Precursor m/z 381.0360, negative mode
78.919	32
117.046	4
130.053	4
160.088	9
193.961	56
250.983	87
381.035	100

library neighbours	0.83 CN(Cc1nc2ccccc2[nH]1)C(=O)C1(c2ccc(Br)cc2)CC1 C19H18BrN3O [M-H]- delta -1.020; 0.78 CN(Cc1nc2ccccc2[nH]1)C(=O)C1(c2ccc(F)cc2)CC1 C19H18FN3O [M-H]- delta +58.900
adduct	[M-H]-
neutral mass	382.0429
formula	C18H15BrN4O
diagnostic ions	78.919 = bromide
smiles	CN(Cc1nc2ccccc2[nH]1)C(=O)c1cc2cc(Br)ccc2[nH]1
instrument	Bruker timsTOF Pro 2
collision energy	20/40/60 eV combined
ccs	181.8
